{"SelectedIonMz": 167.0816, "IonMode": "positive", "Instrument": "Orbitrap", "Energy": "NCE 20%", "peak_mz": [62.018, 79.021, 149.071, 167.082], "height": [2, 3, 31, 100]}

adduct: [M+H]+
neutral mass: 166.0742
candidate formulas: C8H10N2O2 (+0.6 ppm)
formula: C8H10N2O2
groups: carboxylic acid, pyrazole
name: 4,5,6,7-Tetrahydro-1H-indazole-3-carboxylic acid
smiles: O=C(O)c1n[nH]c2c1CCCC2
